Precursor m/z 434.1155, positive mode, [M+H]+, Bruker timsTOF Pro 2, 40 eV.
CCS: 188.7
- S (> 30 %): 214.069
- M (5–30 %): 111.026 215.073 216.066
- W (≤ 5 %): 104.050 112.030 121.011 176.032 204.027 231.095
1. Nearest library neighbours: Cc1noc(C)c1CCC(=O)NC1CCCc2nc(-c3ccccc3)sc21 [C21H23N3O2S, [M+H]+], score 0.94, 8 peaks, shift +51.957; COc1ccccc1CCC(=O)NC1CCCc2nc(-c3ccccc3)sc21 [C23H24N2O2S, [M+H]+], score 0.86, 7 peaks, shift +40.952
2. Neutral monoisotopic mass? 433.1072
3. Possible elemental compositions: C21H18F3N3O2S (+2.4 ppm), C12H18F3N5O9 (+5.9 ppm), C19H17F6N3S (+8.0 ppm), C12H20Cl2F3N9O (-8.7 ppm), C20H20ClN3O6 (+9.6 ppm); 249 CHNOPSFCl formulas within 10 ppm
4. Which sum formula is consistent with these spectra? C21H18F3N3O2S
5. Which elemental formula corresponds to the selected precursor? C21H19F3N3O2S+
6. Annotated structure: O=C(Cn1cccc(C(F)(F)F)c1=O)NC1CCCc2nc(-c3ccccc3)sc21
